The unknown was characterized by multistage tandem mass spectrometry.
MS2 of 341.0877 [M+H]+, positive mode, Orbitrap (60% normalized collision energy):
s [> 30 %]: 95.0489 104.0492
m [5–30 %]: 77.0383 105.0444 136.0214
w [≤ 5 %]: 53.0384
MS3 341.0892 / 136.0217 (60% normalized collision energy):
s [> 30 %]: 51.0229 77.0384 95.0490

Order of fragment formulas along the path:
C17H17N4S2+, minus C10H11N3S gives C7H6NS+
formula: C17H16N4S2
smiles: CN(C)N=C1SC(=Nc2ccccc2)C(=Nc2ccccc2)S1
name: 4,5-bis(phenylimino)-1,3-dithiolan-2-one dimethylhydrazone
